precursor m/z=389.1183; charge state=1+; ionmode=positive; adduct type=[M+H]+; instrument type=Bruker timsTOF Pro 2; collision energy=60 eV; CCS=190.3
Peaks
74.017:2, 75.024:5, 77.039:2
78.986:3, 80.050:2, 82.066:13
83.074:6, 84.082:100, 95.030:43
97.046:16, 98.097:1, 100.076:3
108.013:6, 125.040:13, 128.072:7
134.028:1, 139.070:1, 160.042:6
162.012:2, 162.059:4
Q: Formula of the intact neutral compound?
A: C16H21FN2O6S
Q: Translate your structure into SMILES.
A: CS(=O)(=O)N1CCC(N(CC(=O)O)C(=O)COc2ccc(F)cc2)CC1
